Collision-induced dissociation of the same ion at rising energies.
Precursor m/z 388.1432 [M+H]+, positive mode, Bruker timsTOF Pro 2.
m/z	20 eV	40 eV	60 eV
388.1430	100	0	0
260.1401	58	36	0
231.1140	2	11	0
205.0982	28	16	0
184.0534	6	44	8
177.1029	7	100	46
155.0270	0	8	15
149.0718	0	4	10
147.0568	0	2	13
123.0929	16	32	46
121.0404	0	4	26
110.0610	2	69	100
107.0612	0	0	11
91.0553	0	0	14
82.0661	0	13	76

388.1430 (C20H23ClN3O3+) dominates at low energy and 110.0610 (C6H8NO+) at high energy.
formula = C20H22ClN3O3
smiles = CCN(C(=O)C1CC(=O)N(CCOc2ccccc2Cl)C1)c1cccnc1
